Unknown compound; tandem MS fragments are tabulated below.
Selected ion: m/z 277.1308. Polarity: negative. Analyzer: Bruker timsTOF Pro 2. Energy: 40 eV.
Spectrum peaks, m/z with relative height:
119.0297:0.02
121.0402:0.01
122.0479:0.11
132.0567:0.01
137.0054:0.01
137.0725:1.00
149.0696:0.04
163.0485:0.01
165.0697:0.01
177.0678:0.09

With [M-H]- as the ion type, we get M = 277.1308 + 1.0073 = 278.1381.
Searched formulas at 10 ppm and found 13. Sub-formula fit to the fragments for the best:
C13H18N4O3 +0.7 ppm, 96%
C10H19FN4O4 -3.4 ppm, 89%
C11H15FN8 -8.2 ppm, 92%
The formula C13H18N4O3 best accounts for the observed fragments, at +0.7 ppm and RDBE 7.
Top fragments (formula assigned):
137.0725 C7H9N2O-, loss of C6H8N2O2
122.0479 C6H6N2O-, loss of C7H11N2O2
Which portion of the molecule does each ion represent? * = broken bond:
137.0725 *n1cnc(C(C)C)cc1=O
Note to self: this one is COC(C)c1noc(Cn2cnc(C(C)C)cc2=O)n1, C13H18N4O3.
